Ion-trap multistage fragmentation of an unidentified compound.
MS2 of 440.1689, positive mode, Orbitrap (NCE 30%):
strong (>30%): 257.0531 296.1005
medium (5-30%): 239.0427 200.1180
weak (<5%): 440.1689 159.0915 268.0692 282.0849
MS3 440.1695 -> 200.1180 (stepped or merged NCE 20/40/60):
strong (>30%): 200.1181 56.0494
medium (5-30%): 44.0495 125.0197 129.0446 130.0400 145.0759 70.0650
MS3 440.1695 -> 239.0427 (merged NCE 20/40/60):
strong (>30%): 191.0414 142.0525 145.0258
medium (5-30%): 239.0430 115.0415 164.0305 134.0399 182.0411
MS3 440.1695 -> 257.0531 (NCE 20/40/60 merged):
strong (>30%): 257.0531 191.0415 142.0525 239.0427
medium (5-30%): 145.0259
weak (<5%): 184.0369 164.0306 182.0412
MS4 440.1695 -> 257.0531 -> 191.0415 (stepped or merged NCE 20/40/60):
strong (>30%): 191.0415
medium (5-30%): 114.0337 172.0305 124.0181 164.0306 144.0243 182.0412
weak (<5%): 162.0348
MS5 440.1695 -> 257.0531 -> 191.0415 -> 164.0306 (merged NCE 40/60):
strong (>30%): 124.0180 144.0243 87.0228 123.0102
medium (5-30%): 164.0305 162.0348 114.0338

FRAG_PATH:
C23H21F3N5O+ -(C11H7F3N2O)-> C12H14N3+
C23H21F3N5O+ -(C12H15N3)-> C11H6F3N2O+
C23H21F3N5O+ -(C9H14FN3)-> C14H7F2N2O+ -(C4H2O)-> C10H5F2N2+ -(CHN)-> C9H4F2N+
{"adduct": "[M+H]+", "formula": "C23H20F3N5O", "smiles": "N#Cc1ccc(N2CCCN(C(=O)c3ccn(-c4cccc(C(F)(F)F)c4)n3)CC2)cc1"}
